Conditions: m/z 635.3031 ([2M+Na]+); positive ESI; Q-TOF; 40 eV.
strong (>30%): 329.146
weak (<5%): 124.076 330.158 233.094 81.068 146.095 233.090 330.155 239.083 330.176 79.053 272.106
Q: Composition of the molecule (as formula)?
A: C16H22N2O4
Q: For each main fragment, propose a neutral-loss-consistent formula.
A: 329.146 C16H22N2NaO4+; 124.076 C7H10NO+
Q: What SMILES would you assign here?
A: CCC1CN(C(=O)NCc2ccc3c(c2)OCCO3)CCO1
